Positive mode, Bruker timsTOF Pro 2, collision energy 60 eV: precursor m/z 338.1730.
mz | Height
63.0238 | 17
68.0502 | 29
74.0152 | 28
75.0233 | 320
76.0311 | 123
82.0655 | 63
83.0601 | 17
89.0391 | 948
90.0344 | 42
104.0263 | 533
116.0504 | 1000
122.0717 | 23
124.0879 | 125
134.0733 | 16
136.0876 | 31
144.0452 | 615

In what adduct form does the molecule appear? [M+H]+. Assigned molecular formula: C17H19N7O. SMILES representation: CN(Cc1nnc(C2CC2)n1C)C(=O)c1ccc(-n2ccnn2)cc1.
